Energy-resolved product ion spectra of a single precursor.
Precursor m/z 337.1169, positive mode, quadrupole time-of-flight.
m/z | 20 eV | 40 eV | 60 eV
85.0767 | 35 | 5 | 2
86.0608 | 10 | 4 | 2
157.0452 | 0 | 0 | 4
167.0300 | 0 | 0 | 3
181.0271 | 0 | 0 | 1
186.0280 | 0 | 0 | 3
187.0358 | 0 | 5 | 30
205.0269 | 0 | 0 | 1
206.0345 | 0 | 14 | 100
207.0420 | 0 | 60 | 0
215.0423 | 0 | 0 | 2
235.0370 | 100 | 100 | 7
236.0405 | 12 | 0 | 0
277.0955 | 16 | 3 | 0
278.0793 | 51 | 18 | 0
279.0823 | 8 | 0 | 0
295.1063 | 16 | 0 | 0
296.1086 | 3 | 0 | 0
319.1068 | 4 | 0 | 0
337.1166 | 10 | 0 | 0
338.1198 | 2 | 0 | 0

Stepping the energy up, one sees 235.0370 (C13H6F3O+) lose its lead to 206.0345 (C12H5F3+).
{"adduct": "[M+H]+", "formula": "C17H15F3N2O2", "smiles": "CC(=O)NCCNC(=O)c1ccc(-c2cc(F)c(F)c(F)c2)cc1", "name": "N-[2-({3',4',5'-trifluoro-[1,1'-biphenyl]-4-yl}formamido)ethyl]acetamide"}
